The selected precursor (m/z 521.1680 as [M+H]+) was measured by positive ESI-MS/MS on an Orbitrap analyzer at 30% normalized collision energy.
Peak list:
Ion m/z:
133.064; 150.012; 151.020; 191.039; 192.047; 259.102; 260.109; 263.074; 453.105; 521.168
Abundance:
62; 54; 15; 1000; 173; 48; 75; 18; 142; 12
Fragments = 453.105 C22H21N4O3S2+, 259.102 C13H15N4S+, 191.039 C8H7N4S+
Formula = C27H28N4O3S2
Smiles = Cc1cc(OCc2nnc(SC3CCCC3)n2-c2cccnc2)ccc1-c1ccc(S(C)(=O)=O)cc1
